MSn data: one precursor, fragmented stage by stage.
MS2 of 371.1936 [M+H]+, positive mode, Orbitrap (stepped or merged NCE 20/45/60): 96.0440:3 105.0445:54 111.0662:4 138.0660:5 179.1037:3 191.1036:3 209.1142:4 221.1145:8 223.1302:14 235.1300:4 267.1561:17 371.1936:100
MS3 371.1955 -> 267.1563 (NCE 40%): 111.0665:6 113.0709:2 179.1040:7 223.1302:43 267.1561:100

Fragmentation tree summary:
C17H23N8O2+ -(C6H4N2)-> C11H19N6O2+
{"formula": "C17H22N8O2", "smiles": "C(=NNc1nc(N2CCOCC2)nc(N2CCOCC2)n1)c1ccccn1", "name": "2,4-di(morpholin-4-yl)-6-((2E)-2-(pyridin-2-ylmethylidene)hydrazinyl)-1,3,5-triazine"}
